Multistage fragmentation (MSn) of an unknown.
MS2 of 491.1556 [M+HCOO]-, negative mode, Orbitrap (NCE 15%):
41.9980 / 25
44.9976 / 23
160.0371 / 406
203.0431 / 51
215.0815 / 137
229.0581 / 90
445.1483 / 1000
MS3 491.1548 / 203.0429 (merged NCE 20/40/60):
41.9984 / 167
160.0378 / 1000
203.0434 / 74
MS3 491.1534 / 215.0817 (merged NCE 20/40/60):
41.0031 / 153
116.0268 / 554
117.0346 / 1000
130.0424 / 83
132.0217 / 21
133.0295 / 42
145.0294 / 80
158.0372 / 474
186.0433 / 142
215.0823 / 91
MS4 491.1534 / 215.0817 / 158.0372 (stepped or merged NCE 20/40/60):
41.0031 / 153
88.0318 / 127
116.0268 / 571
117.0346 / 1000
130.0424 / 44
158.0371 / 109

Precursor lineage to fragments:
C23H22F3N4O5-, minus C11H11F3N2O3 gives C12H11N2O2-
Which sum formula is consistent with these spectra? C22H21F3N4O3. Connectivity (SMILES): CCOc1ccc(-c2ccc(=O)n(CCNC(=O)Nc3ccc(C(F)(F)F)cc3)n2)cc1.
